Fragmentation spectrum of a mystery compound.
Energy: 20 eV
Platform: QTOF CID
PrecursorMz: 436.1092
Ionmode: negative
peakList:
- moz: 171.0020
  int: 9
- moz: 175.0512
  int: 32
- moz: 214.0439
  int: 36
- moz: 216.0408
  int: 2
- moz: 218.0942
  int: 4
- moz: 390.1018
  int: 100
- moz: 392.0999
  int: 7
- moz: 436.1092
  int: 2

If [M+HCOO]- is correct, the neutral compound is 436.1092 - 44.9982 = 391.1110 Da.
For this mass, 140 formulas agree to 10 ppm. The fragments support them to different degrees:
C20H14F5N3 +0.5 ppm, 100%
C15H20F3N5S2 -0.6 ppm, 100%
C18H11F2N9 +1.1 ppm, 100%
C19H19ClFN3O3 +2.8 ppm, 100%
The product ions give C19H19ClFN3O3 and C20H14F5N3 the same support; formula: C19H19ClFN3O3 (+2.8 ppm, RDBE 11).
Fragment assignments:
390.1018 C19H18ClFN3O3-, loss of formic acid from the adduct (CH2O2)
214.0439 C10H10ClFNO-, loss of C10H10N2O4
175.0512 C9H7N2O2-, loss of C11H13ClFNO3
171.0020 C8H5ClFO-, loss of C12H15N3O4
The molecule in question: N-[(4-carbamoylphenyl)methyl]-2-(3-chloro-4-fluorophenyl)morpholine-4-carboxamide (C19H19ClFN3O3), SMILES NC(=O)c1ccc(CNC(=O)N2CCOC(c3ccc(F)c(Cl)c3)C2)cc1.
